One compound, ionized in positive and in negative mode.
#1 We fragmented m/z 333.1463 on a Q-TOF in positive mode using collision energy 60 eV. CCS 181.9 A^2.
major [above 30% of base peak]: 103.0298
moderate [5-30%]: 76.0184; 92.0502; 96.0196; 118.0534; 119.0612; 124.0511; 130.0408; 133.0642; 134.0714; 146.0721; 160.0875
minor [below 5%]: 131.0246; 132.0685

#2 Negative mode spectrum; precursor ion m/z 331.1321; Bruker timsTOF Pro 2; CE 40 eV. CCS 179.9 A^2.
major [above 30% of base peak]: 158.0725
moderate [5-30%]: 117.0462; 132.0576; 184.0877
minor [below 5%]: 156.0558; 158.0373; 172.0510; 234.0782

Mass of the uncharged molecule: 332.1390 from 333.1463 as [M+H]+, 332.1394 from 331.1321 as [M-H]-.
1. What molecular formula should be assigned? C18H16N6O
2. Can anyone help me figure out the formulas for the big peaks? from the [M-H]- precursor, 184.0877 C11H10N3-; 158.0725 C9H8N3-; 132.0576 C7H6N3-; 117.0462 C7H5N2-
3. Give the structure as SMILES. N#Cc1ccc(C(=O)N2CCN(c3nc4ccccc4[nH]3)CC2)nc1
